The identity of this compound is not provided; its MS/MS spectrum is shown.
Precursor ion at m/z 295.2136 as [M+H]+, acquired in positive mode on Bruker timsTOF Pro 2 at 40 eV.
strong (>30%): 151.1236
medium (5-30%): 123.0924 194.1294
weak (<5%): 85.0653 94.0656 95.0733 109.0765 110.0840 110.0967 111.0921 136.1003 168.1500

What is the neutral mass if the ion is [M+H]+? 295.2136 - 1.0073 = 294.2063 Da.
Searched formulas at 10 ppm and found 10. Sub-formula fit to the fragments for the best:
C8H26N10S +0.2 ppm, 4%
C12H27FN4O3 -1.3 ppm, 2%
C15H26N4O2 +2.5 ppm, 100%
C8H23FN10O +7.8 ppm, 85%
C10H24F2N8 -9.8 ppm, 7%
A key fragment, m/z 168.1500, matches C9H18N3+ derived from C15H26N4O2 and has no counterpart in C8H23FN10O.
Best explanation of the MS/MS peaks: C15H26N4O2 (+2.5 ppm, RDBE 5).
Explaining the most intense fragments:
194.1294 C10H16N3O+, loss of C5H11NO
151.1236 C9H15N2+, loss of C6H12N2O2
123.0924 C7H11N2+, loss of C8H16N2O2
109.0765 C6H9N2+, loss of C9H18N2O2
Verdict: 1-(oxan-3-yl)-3-[1-(1,3,5-trimethyl-1H-pyrazol-4-yl)propan-2-yl]urea, formula C15H26N4O2, SMILES Cc1nn(C)c(C)c1CC(C)NC(=O)NC1CCCOC1.
Because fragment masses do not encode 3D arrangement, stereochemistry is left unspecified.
